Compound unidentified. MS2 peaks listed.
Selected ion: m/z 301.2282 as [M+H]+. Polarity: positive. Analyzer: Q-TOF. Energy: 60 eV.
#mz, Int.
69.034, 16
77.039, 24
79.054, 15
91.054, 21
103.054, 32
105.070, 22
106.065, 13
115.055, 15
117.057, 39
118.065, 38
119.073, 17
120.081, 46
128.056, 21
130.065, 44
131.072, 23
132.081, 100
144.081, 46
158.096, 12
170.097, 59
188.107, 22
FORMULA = C19H28N2O
SMILES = CC(NCC1CCCCC1)c1cccc(N2CCCC2=O)c1
NAME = 1-(3-{1-[(cyclohexylmethyl)amino]ethyl}phenyl)pyrrolidin-2-one
